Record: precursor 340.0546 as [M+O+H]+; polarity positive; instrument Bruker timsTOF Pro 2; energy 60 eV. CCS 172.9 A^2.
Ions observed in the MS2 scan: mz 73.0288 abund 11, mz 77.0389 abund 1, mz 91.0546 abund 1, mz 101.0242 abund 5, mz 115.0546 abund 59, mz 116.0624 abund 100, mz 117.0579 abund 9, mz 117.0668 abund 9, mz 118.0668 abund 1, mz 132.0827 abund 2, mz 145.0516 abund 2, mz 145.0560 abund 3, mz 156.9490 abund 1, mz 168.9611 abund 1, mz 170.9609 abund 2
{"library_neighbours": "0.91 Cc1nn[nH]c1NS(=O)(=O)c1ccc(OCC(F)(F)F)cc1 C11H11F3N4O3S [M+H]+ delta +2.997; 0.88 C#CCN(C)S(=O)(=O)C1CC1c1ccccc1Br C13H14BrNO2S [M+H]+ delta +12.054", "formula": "C15H18BrNO2", "precursor_ion": "C15H19BrNO3+", "smiles": "CCOC1CC1C(=O)NC1CC1c1ccccc1Br"}
